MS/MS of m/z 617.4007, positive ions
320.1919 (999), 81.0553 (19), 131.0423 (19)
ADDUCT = [2M+Na]+
FORMULA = C15H27N3O3
SMILES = O=C(CCNC(=O)N1CCCC(CO)C1)N1CCCCC1
NAME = 3-(hydroxymethyl)-N-[3-oxo-3-(piperidin-1-yl)propyl]piperidine-1-carboxamide
INSTRUMENT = Bruker timsTOF Pro 2
COLLISION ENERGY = 20 eV
CCS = 246.9
